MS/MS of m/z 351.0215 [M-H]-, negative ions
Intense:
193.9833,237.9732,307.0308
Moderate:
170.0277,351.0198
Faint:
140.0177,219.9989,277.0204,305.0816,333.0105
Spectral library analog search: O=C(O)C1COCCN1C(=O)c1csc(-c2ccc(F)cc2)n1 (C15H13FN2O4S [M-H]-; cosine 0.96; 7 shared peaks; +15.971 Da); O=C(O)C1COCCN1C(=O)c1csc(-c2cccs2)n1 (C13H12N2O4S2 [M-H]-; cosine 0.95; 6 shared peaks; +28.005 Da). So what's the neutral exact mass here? 352.0285. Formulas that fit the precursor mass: C12H16O8S2 (+0.3 ppm), C15H13ClN2O4S (+0.9 ppm), C14H11ClFN4O2P (-1.3 ppm), C12H20Cl2F2OS2 (-3.7 ppm), C11H12ClF2N4O3P (-4.5 ppm); 150 CHNOPSFCl formulas within 10 ppm. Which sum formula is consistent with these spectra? C15H13ClN2O4S. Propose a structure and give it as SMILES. C1COCC(C(=O)O)N1C(=O)c1csc(-c2ccc(Cl)cc2)n1. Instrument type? Bruker timsTOF Pro 2. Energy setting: 20/40/60 eV combined. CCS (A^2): 185.7.
